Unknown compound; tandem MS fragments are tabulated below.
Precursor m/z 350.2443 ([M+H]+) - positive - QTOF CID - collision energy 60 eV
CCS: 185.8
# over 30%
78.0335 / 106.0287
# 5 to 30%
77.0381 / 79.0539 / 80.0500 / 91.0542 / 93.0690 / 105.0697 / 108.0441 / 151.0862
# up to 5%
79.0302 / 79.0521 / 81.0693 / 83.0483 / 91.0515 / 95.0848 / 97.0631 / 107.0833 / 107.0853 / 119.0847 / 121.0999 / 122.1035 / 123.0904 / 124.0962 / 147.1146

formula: C19H31N3O3
smiles: CN(C)C(=O)c1ccc(CNC(C2CCOCC2)C2(CO)CCC2)[nH]1
